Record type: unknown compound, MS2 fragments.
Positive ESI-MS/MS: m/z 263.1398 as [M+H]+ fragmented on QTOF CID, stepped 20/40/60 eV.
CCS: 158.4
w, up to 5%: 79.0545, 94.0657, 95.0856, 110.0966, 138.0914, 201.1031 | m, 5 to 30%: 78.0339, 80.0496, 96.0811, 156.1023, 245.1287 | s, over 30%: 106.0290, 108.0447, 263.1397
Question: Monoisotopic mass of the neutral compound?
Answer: 262.1317
Question: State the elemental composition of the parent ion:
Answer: C14H19N2O3+
Question: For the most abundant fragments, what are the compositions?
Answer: 108.0447 C6H6NO+, 106.0290 C6H4NO+, 78.0339 C5H4N+
Question: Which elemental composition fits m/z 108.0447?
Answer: C6H6NO+
Question: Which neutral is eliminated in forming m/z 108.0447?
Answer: C8H13NO2
Question: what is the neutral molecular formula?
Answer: C14H18N2O3
Question: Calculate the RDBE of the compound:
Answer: 7
Question: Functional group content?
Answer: carboxylic acid, amide, pyridine, piperidine
Question: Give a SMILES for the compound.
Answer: O=C(O)CCC1CCCN(C(=O)c2cccnc2)C1
